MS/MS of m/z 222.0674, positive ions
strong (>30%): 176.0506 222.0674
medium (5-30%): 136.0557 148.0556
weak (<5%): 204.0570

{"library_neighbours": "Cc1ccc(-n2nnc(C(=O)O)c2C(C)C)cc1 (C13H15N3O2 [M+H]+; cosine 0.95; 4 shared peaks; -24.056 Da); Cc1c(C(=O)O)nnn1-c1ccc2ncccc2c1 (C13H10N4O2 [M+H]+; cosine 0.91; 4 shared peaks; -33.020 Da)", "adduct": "[M+H]+", "candidate_formulas": "C10H8FN3O2 (+0.3 ppm), C5H11F4N3S (-3.9 ppm), C5H9ClFN7 (+4.2 ppm), C7H9F2N3O3 (-4.9 ppm); 7 CHNOPSFCl formulas within 5 ppm", "formula": "C10H8FN3O2", "precursor_ion": "C10H9FN3O2+", "smiles": "Cc1c(C(=O)O)nnn1-c1ccc(F)cc1", "instrument": "Orbitrap ID-X", "collision_energy": "15% (normalized)"}
